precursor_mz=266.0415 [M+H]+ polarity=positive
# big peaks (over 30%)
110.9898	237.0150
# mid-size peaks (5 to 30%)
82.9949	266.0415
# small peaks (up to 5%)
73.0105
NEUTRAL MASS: 265.0344
FORMULA: C11H11N3OS2
PRECURSOR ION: C11H12N3OS2+
FRAGMENTS: 237.0150 C10H9N2OS2+, 110.9898 C5H3OS+, 82.9949 C4H3S+
SMILES: O=C(Nc1nc2c(s1)CNCC2)c1ccsc1
INSTRUMENT: Orbitrap ID-X, MSn scans merged into one pseudo-MS2
COLLISION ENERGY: NCE 15/20/40/60 merged
